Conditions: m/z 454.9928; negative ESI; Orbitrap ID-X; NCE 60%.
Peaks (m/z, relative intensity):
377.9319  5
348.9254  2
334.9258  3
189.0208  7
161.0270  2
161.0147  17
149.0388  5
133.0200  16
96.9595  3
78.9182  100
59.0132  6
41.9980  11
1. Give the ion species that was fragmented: [M-H]-
2. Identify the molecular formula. C17H15BrClFN4O3
3. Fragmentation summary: 78.9182 Br-; 59.0132 C2H3O2-; 41.9980 CNO-
4. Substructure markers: 78.9182 = bromide; 41.9980 = cyanate
5. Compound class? Organoheterocyclic compounds / Benzimidazoles
6. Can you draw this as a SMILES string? Cn1cnc2c(F)c(Nc3ccc(Br)cc3Cl)c(C(=O)NOCCO)cc21
7. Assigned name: Selumetinib
